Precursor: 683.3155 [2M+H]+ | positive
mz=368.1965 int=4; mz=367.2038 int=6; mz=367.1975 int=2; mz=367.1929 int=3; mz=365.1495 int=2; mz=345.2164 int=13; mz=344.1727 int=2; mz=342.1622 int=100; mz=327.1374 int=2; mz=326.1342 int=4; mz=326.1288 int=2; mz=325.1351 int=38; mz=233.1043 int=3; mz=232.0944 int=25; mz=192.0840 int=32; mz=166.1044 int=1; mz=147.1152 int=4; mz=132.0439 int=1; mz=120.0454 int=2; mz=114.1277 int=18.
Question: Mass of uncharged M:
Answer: 341.1540
Question: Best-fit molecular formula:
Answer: C19H20FN3O2
Question: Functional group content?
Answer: amide; aniline nitrogen; benzene ring; pyrrolidine; aryl fluoride
Question: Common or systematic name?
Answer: N-(3-carbamoyl-2-methylphenyl)-3-fluoro-4-(pyrrolidin-1-yl)benzamide
Question: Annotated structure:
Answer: Cc1c(NC(=O)c2ccc(N3CCCC3)c(F)c2)cccc1C(N)=O
Question: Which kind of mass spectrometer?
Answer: Bruker timsTOF Pro 2
Question: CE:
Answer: stepped 20/40/60 eV
Question: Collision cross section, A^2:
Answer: 267.0
